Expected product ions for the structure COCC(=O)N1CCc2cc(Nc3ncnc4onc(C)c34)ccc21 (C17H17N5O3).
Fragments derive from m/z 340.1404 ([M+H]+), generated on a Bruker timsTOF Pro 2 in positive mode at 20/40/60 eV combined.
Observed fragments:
117.0582	4	C8H7N+
143.0616	4	C9H7N2+
155.0609	4	C10H7N2+
196.0878	9
239.0933	11	C13H11N4O+
240.0999	6
253.1092	4	C14H13N4O+
266.1041	14	C14H12N5O+
267.1120	13
270.1240	5
280.1199	16	C15H14N5O+
340.1413	100	C17H18N5O3+
Ion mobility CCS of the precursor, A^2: 187.2
